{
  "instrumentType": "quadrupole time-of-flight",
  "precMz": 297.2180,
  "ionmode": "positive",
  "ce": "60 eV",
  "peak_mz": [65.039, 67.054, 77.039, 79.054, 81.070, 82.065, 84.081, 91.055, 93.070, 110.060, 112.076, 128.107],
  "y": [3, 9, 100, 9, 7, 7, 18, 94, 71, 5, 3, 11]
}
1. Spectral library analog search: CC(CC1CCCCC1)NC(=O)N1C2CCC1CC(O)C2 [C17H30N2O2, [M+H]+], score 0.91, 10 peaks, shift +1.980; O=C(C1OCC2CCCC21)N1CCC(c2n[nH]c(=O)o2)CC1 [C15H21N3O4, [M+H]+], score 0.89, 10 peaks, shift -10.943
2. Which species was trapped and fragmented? [M+H]+
3. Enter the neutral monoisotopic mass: 296.2100
4. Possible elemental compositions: C9H28N8OS (+0.2 ppm), C13H29FN2O4 (-1.4 ppm), C16H28N2O3 (+2.5 ppm), C16H31ClF2 (+8.4 ppm); 11 CHNOPSFCl formulas within 10 ppm
5. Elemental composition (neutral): C16H28N2O3
6. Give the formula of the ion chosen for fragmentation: C16H29N2O3+
7. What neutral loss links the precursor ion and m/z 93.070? C9H20N2O3
8. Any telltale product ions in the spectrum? 84.081 = tetrahydropyridinium (piperidine type)
9. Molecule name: N-[2-(3-ethoxycyclobutyl)ethyl]-3-hydroxy-8-azabicyclo[3.2.1]octane-8-carboxamide
10. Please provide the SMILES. CCOC1CC(CCNC(=O)N2C3CCC2CC(O)C3)C1
